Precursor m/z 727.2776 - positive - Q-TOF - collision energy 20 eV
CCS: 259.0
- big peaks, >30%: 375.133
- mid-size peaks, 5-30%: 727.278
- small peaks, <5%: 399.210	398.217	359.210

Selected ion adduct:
[2M+Na]+
Proposed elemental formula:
C15H23F3N2O2S
